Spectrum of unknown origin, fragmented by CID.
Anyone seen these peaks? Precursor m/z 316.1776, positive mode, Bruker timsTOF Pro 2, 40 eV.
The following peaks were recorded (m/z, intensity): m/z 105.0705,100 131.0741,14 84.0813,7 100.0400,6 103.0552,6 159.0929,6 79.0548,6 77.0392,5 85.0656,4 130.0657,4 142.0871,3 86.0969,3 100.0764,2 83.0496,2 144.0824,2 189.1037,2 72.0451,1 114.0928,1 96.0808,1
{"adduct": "[M+H]+", "formula": "C16H21N5O2", "smiles": "Cc1ccccc1Cc1nnn(CC(=O)NCC2CCCO2)n1"}
